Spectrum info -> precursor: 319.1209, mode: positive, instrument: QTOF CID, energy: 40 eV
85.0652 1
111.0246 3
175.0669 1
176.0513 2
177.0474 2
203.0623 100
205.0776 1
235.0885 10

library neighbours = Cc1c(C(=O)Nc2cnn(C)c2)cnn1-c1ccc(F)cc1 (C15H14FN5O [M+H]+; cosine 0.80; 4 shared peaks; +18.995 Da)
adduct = [M+H]+
candidate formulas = C15H15FN4O3 (+2.5 ppm), C16H24Cl2O2 (-5.4 ppm), C10H21F2N2O5P (-6.3 ppm), C8H20F2N6OS2 (+8.9 ppm), C8H20FN4O6P (+10.0 ppm); 60 CHNOPSFCl formulas within 10 ppm
formula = C15H15FN4O3
fragments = 235.0885 C12H12FN2O2+, 203.0623 C11H8FN2O+
smiles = COC1CC(c2nc(C)no2)N(c2nc3cc(F)ccc3o2)C1
